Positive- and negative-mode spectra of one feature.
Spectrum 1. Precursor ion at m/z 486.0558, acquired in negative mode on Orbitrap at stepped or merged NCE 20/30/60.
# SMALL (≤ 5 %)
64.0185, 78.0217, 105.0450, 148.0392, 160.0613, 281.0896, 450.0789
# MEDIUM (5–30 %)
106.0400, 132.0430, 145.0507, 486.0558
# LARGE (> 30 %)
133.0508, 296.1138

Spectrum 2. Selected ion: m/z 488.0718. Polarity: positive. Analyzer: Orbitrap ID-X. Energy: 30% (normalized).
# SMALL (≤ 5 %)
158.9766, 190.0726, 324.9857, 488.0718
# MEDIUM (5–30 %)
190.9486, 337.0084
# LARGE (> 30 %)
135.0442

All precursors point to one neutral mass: 487.0631 from 486.0558 as [M-H]-, 487.0645 from 488.0718 as [M+H]+.
Question: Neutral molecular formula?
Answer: C22H19Cl2N5O2S
Question: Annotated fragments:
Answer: from the [M-H]- precursor, 296.1138 C15H14N5O2-, 145.0507 C7H5N4-, 133.0508 C6H5N4-, 132.0430 C6H4N4-
Question: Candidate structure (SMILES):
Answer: COc1ccc(C(=O)NCCc2nnc3ccc(SCc4ccc(Cl)cc4Cl)nn23)cc1
